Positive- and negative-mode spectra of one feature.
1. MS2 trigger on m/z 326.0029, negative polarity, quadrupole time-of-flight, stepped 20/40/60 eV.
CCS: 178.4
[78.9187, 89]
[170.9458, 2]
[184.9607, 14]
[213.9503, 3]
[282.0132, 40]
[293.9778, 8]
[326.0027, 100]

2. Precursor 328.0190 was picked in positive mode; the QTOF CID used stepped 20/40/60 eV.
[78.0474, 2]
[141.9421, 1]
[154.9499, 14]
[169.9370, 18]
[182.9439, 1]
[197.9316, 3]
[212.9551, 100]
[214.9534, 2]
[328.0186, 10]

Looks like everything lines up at 327.0102 from 326.0029 as [M-H]-; 327.0117 from 328.0190 as [M+H]+ neutral.
{"formula": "C13H14BrNO4", "fragments": "from the [M+H]+ precursor, 212.9551 C8H6BrO2+; 197.9316 C7H3BrO2+; 169.9370 C6H3BrO+; 154.9499 C6H4Br+", "smiles": "COc1cc(Br)ccc1C(=O)N1CCC(C(=O)O)C1"}
